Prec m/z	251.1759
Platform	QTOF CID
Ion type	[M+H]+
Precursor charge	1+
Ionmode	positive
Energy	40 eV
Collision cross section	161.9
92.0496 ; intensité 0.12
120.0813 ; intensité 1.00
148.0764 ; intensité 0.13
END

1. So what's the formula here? C14H22N2O2
2. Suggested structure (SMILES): OC(CNC(=O)CCCc1ccccn1)C(C)C
